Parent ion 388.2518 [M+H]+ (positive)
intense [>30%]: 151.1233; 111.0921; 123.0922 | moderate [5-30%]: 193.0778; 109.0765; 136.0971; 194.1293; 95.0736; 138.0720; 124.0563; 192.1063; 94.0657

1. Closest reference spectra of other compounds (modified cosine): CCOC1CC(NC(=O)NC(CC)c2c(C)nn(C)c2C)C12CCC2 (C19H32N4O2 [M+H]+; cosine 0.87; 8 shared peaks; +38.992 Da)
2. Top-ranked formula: C21H30FN5O
3. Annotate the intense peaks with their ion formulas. 193.0778 C10H10FN2O+, 151.1233 C9H15N2+, 123.0922 C7H11N2+, 111.0921 C6H11N2+, 109.0765 C6H9N2+
4. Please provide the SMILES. N1(C(=O)NC(CC)c2c(C)nn(C)c2C)CCCN(c2ccccc2F)CC1
5. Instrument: Bruker timsTOF Pro 2
6. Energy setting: 60 eV
7. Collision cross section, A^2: 183.9
